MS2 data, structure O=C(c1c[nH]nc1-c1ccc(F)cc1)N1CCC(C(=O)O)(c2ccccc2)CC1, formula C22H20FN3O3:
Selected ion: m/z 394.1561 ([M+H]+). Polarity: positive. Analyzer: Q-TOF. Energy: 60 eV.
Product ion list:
tall [over 30%]: 134.040 162.035 189.046 [C10H6FN2O+]
medium [5 to 30%]: 95.030 [C6H4F+] 107.029 133.045 146.040 [C9H5FN+] 148.021
short [up to 5%]: 91.055 122.040 160.112 [C11H14N+]
CCS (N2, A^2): 192.8
